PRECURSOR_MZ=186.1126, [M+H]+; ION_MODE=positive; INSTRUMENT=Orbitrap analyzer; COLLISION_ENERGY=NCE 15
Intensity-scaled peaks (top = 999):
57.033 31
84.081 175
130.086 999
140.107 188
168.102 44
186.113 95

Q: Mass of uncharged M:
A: 185.1052
Q: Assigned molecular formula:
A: C9H15NO3
Q: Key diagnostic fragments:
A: 84.081 = tetrahydropyridinium (piperidine type)
Q: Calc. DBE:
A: 3
Q: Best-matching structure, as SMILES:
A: C1CCC(C(=O)O)N(C(=O)CC)C1
